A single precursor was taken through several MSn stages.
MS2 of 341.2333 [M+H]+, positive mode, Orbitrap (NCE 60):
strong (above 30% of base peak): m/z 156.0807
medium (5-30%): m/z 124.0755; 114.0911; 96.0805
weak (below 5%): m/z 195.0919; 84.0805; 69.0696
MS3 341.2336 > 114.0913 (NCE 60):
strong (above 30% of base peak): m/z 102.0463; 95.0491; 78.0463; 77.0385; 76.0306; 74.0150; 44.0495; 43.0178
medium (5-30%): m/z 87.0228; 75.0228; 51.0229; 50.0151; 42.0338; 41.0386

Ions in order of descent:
C20H29N4O+ -(C14H17N3)-> C6H12NO+
Proposed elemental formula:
C20H28N4O
Any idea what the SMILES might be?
CN(C)C1CCCN(CC(=O)NCCc2cccc3cccnc23)C1
